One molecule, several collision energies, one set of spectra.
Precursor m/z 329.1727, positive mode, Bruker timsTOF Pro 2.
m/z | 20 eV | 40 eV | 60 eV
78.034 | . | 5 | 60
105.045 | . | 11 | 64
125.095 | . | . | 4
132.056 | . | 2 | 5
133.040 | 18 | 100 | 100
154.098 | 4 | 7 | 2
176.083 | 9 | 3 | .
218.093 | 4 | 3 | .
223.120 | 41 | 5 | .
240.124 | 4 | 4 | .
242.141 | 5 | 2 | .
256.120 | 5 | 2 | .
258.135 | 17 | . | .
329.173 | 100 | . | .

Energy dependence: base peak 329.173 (C16H21N6O2+) at low CE -> 133.040 (C7H5N2O+) at high CE.
Adduct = [M+H]+
Fragments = 258.135 C13H16N5O+, 223.120 C10H15N4O2+, 133.040 C7H5N2O+, 105.045 C6H5N2+, 78.034 C5H4N+
Formula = C16H20N6O2
Smiles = CCCc1n[nH]c(C2CN(C(=O)c3cc(C#N)cn3C)CCO2)n1
